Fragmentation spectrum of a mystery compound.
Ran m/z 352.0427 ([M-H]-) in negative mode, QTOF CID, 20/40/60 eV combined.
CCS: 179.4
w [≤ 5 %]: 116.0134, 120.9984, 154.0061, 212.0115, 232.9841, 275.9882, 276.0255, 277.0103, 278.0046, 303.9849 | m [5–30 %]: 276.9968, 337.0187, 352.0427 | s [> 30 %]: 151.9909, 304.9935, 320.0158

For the [M-H]- case the neutral comes to 352.0427 + 1.0073 = 353.0500 Da.
Taking C16H16ClNO4S from the 120 candidates at 10 ppm (+3.2 ppm error, RDBE 9).
Working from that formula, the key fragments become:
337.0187 C15H12ClNO4S-, loss of a methyl radical (CH3)
320.0158 C15H11ClNO3S-, loss of methanol (CH4O)
304.9935 C14H8ClNO3S-, loss of C2H7O
303.9849 C14H7ClNO3S-, loss of C2H8O
The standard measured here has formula C16H16ClNO4S and structure O(C)c1ccc(C(NC(=O)Cc2ccsc2)C(=O)OC)cc1Cl.
